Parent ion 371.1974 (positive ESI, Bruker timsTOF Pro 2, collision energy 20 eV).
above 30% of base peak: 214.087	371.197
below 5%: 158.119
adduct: [M+H]+
formula: C21H26N2O4
fragments: 214.087 C13H12NO2+, 158.119 C8H16NO2+
smiles: O=C(O)CCC1CCCCN1C(=O)CCCc1ncc(-c2ccccc2)o1
